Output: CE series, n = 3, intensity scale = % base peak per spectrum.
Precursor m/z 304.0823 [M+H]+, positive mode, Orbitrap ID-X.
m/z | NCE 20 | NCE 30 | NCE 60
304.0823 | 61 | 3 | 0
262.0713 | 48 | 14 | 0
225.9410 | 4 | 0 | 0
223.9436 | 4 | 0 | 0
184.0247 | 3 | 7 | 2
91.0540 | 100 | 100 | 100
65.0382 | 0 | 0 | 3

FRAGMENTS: 262.0713 C14H16NS2+, 91.0540 C7H7+
FORMULA: C16H17NOS2
SMILES: S=c1c(C(C)=O)c(SC)cc(C)n1Cc1ccccc1
